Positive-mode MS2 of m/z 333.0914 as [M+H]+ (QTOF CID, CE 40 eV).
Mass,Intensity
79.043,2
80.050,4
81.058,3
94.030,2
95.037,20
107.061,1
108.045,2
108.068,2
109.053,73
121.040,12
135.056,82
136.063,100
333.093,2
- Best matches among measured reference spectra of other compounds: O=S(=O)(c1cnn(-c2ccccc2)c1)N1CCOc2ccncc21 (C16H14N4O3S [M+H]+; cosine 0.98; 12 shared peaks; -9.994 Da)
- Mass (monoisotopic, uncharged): 332.0831
- Which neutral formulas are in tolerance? C11H19F3N2O2S2 (+0.4 ppm), C19H15F3S (-1.6 ppm), C16H16N2O4S (+3.1 ppm); 90 CHNOPSFCl formulas within 10 ppm
- What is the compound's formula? C16H16N2O4S
- Moieties: sulfonamide; benzene ring; pyridine
- Predicted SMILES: CC1Cc2cccc(S(=O)(=O)N3CCOc4ccncc43)c2O1
- Known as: 4-[(2-methyl-2,3-dihydro-1-benzofuran-7-yl)sulfonyl]-2H,3H,4H-pyrido[4,3-b][1,4]oxazine
